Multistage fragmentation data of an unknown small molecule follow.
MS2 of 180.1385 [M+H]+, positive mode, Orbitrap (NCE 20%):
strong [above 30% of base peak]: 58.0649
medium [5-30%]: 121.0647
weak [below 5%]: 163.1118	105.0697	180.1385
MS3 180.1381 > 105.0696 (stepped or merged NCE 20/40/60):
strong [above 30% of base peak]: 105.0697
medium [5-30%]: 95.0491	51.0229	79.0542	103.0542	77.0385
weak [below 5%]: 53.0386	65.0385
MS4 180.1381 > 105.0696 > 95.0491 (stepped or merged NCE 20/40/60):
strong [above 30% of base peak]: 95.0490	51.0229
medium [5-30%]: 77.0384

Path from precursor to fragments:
C11H18NO+ -(C3H9NO)-> C8H9+
Molecular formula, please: C11H17NO. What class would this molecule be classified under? Phenol ethers. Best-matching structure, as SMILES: Cc1cccc(C)c1OCC(C)N. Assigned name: Mexiletine.
